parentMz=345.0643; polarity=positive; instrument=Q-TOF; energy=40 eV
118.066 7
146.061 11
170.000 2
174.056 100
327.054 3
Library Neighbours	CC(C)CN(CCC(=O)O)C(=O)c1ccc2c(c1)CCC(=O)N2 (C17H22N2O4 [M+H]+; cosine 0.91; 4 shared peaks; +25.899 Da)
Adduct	[M+H]+
Neutral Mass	344.0564
Candidate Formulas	C17H13ClN2O4 (+1.9 ppm), C9H14ClF5N2O4 (+2.3 ppm), C13H6F2N8O2 (-3.4 ppm); 121 CHNOPSFCl formulas within 10 ppm
Formula	C17H13ClN2O4
Fragments	174.056 C10H8NO2+; 146.061 C9H8NO+; 118.066 C8H8N+
Smiles	C(=O)(O)c1cc(NC(=O)c2ccc3c(c2)CCC(=O)N3)ccc1Cl
Name	2-chloro-5-(2-oxo-1,2,3,4-tetrahydroquinoline-6-amido)benzoic acid
